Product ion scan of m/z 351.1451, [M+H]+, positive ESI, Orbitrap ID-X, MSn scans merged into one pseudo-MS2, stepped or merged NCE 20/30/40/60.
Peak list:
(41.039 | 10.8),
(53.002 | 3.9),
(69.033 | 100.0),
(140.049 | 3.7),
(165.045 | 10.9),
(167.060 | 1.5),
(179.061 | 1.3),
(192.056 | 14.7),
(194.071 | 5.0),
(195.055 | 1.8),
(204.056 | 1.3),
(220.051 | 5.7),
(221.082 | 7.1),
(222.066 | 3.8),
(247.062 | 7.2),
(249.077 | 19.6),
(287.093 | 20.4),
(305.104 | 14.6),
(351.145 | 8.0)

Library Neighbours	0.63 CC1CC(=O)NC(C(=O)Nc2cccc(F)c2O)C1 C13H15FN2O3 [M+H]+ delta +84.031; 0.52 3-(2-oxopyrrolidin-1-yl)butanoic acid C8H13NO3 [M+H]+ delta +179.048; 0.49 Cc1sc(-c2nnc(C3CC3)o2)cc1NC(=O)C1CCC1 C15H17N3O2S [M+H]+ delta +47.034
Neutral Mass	350.1379
Candidate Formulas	C19H18N4O3 (-0.2 ppm), C18H26Cl2F2 (-0.4 ppm), C17H20F2N4S (+0.4 ppm), C19H21ClF2N2 (+4.8 ppm); 38 CHNOPSFCl formulas within 5 ppm
Formula	C19H18N4O3
Precursor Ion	C19H19N4O3+
Fragments	287.093 C17H11N4O+, 249.077 C14H9N4O+, 69.033 C4H5O+
Smiles	C=C(C)C(=O)Nc1cccc(-c2ncnc3[nH]cc(C(=O)OCC)c23)c1
Name	JAK3-IN-6
